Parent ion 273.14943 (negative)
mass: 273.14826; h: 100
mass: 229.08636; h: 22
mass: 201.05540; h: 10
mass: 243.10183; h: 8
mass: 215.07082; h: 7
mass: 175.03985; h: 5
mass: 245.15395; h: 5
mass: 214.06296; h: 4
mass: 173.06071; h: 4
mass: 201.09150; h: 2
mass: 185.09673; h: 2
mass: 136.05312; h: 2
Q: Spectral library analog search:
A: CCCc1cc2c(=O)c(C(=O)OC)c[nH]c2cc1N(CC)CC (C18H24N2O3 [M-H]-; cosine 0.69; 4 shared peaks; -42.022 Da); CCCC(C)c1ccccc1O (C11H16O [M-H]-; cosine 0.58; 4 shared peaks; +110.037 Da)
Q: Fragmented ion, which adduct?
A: [M-H]-
Q: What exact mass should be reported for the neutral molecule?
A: 274.1569
Q: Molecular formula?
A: C17H22O3
Q: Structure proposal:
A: CCC(C)C=C(C)C=Cc1cc(O)c(C)c(O)c1C=O
Q: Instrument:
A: Orbitrap ID-X
Q: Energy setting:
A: stepped or merged NCE 20/45/60
